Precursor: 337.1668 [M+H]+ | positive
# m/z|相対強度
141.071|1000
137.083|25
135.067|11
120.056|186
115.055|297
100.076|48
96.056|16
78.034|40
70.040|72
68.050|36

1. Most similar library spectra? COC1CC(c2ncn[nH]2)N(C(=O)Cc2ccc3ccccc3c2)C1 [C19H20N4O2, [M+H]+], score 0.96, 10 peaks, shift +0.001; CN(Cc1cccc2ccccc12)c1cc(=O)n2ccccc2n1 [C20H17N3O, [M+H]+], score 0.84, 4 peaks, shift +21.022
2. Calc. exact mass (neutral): 336.1586
3. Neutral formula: C19H20N4O2
4. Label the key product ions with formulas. 141.071 C11H9+; 120.056 C6H6N3+; 100.076 C5H10NO+; 78.034 C5H4N+; 70.040 C2H4N3+
5. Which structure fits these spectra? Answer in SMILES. COC1CC(c2ncn[nH]2)N(C(=O)Cc2cccc3ccccc23)C1
6. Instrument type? Bruker timsTOF Pro 2
7. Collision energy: 60 eV
8. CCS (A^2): 177.2
